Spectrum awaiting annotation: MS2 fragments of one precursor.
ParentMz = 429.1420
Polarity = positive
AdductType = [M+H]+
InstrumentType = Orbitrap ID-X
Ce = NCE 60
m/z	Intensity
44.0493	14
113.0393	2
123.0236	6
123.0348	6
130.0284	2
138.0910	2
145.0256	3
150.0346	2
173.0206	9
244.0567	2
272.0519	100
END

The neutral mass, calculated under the [M+H]+ assumption, is 429.1420 - 1.0073 = 428.1347 Da.
Taking C23H19F3N2O3 from the 115 candidates at 5 ppm (-0.1 ppm error, RDBE 14).
So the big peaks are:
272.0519 C15H8F2NO2+, loss of C8H12FNO
173.0206 C8H4F3O+, loss of C15H16N2O2
145.0256 C7H4F3+, loss of C16H16N2O3
44.0493 C2H6N+, loss of C21H14F3NO3
Annotation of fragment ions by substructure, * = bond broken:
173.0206 *C(=O)c1ccccc1C(F)(F)F
145.0256 *c1ccccc1C(F)(F)F
Result: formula C23H19F3N2O3, SMILES O=C(NCCOc1ccccc1)c1ccccc1NC(=O)c1ccccc1C(F)(F)F
